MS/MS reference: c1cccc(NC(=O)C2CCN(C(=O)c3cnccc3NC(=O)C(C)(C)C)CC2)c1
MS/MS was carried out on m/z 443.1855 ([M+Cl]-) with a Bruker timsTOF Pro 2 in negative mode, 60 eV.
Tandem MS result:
| m/z | rel. int. |
|---|---|
| 91.0308 | 7 |
| 92.0512 | 91 |
| 93.0327 | 6 |
| 93.0457 | 25 |
| 101.0606 | 14 |
| 137.0337 | 11 |
| 160.0539 | 7 |
| 161.0729 | 10 |
| 177.1039 | 100 |
| 202.0997 | 77 |
| 203.1189 | 96 |
| 220.0988 | 6 |
| 220.1105 | 16 |
| 220.1151 | 6 |
| 288.1734 | 11 |
CCS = 209.7
